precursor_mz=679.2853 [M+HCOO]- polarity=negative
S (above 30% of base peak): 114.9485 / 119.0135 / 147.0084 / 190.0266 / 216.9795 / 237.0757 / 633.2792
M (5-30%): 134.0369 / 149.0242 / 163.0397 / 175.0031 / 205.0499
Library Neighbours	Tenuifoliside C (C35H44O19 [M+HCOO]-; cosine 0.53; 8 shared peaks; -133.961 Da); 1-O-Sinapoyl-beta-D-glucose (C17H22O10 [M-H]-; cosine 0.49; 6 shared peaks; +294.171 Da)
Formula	C35H42N2O9
Class	Alkaloids and derivatives > Yohimbine alkaloids
Name	rescinnamine
Smiles	COC(=O)C1C2CC3c4[nH]c5cc(OC)ccc5c4CCN3CC2CC(OC(=O)C=Cc2cc(OC)c(OC)c(OC)c2)C1OC
Main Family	Apocynaceae
Instrument	Orbitrap ID-X, MSn scans merged into one pseudo-MS2
Collision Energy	NCE 15/20/40/60 merged
